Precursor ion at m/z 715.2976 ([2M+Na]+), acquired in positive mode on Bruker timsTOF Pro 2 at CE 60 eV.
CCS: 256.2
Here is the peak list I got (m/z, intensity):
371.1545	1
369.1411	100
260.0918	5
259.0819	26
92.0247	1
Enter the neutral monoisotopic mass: 346.1529
What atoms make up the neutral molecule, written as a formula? C18H22N2O5
2D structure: COC(=O)CCN(C)C(=O)c1ccc(OCc2c(C)noc2C)cc1
Structure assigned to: methyl 3-(1-{4-[(3,5-dimethyl-1,2-oxazol-4-yl)methoxy]phenyl}-N-methylformamido)propanoate
